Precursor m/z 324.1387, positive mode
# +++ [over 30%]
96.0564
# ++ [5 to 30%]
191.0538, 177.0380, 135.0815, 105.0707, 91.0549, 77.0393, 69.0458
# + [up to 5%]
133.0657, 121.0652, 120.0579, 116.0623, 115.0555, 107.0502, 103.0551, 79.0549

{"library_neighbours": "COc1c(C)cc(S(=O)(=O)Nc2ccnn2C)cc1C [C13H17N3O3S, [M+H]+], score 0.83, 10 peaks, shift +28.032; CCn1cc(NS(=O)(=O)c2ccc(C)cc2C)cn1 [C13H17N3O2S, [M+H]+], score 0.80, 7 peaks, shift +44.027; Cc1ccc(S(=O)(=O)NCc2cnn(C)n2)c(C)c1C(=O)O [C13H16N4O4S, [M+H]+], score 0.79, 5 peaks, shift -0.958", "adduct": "[M+H]+", "formula": "C15H21N3O3S", "precursor_ion": "C15H22N3O3S+", "groups": "methoxy; sulfonamide; benzene ring; pyrazole", "smiles": "COc1cc(C(C)C)c(S(=O)(=O)Nc2cnn(C)c2)cc1C", "instrument": "Bruker timsTOF Pro 2", "collision_energy": "60 eV", "ccs": "184.1"}
